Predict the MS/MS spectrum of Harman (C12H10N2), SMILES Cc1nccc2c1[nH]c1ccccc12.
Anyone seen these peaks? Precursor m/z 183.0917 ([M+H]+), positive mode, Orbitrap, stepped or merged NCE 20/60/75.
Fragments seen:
[115.054,63];[140.049,2];[141.057,2];[142.065,6];[168.068,7] = C11H8N2+;[182.083,5] = C12H10N2+;[183.091,100] = C12H11N2+
